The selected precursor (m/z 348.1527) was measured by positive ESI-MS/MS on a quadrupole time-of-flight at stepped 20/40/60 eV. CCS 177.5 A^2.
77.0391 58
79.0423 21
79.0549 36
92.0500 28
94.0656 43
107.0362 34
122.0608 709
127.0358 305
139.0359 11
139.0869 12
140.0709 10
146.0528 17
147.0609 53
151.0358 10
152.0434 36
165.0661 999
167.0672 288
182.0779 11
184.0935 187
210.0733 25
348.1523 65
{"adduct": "[M+H]+", "candidate_formulas": "C11H19F2N9S (+0.6 ppm), C16H24F2NO3P (-2.2 ppm), C18H19F2N3O2 (+2.6 ppm), C8H17F4N9O2 (+3.7 ppm); 60 CHNOPSFCl formulas within 10 ppm", "formula": "C18H19F2N3O2", "fragments": "184.0935 C10H12F2N+; 167.0672 C10H9F2+; 165.0661 C8H9N2O2+; 147.0609 C10H8F+; 127.0358 C7H5F2+; 107.0362 C6H5NO+; 94.0656 C6H8N+; 77.0391 C6H5+", "groups": "methoxy; urea; benzene ring; pyridine; pyrrolidine; aryl fluoride", "smiles": "COc1cccc(CNC(=O)N2CCCC2c2ccc(F)c(F)c2)n1"}
